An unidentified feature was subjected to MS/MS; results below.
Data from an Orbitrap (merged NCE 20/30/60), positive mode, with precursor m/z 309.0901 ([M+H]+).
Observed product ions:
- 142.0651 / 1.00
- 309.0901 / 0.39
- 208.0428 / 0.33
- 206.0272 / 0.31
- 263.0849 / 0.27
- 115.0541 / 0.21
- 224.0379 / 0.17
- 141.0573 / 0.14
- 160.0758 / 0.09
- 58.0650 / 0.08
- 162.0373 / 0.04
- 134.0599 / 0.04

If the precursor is [M+H]+, then M = 309.0901 - 1.0073 = 308.0828 Da.
Taking C14H16N2O4S from the 35 candidates at 5 ppm (-0.8 ppm error, RDBE 8).
Which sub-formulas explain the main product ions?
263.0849 C13H15N2O2S+, loss of formic acid (or H2O + CO) (CH2O2)
208.0428 C10H10NO2S+, loss of C4H7NO2
206.0272 C10H8NO2S+, loss of C4H9NO2
162.0373 C9H8NS+, loss of C5H9NO4
142.0651 C10H8N+, loss of C4H9NO4S
58.0650 C3H8N+, loss of C11H9NO4S
The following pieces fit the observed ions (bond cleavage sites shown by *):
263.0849 *C(C)N(C)S(=O)(=O)c1cc(C)cc2cccnc12
208.0428 *S(=O)(=O)c1cc(C)cc2cccnc12
206.0272 *S(=O)(=O)c1cc(C)cc2cccnc12
142.0651 *c1cc(C)cc2cccnc12
These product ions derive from N(C)(C(C)C(=O)O)S(=O)(=O)c1cc(C)cc2cccnc12, molecular formula C14H16N2O4S.
